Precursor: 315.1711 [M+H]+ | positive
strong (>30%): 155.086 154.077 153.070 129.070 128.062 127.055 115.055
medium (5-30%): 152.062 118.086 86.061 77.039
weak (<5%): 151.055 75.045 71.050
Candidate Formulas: C18H22N2O3 (+2.5 ppm), C11H19FN8O2 (+7.4 ppm), C12H27ClN2O5 (+9.5 ppm), C15H23F5O (-9.8 ppm); 35 CHNOPSFCl formulas within 10 ppm
Formula: C18H22N2O3
Precursor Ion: C18H23N2O3+
Diagnostic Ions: 77.039 = phenyl
Smiles: c1ccc2ccccc2c1C(C)NC(=O)NC1COCC1OC
Name: 3-[(3RS,4RS)-4-methoxyoxolan-3-yl]-1-[(1R)-1-(naphthalen-1-yl)ethyl]urea
Instrument: Bruker timsTOF Pro 2
Collision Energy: 60 eV
Ccs: 253.8
